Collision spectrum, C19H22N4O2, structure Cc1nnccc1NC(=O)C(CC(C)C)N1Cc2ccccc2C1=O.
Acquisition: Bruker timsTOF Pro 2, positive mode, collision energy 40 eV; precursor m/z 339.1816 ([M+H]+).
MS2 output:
<x>146.061 202.123 160.077 134.061 110.072 119.050 91.055</x>
<RelativeIntensity>100 50 48 10 10 3 2</RelativeIntensity>
<assignment>"C9H8NO+" "C13H16NO+" "C10H10NO+" "C8H8NO+" "C5H8N3+" "C8H7O+" "C7H7+"</assignment>
CCS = 186.6
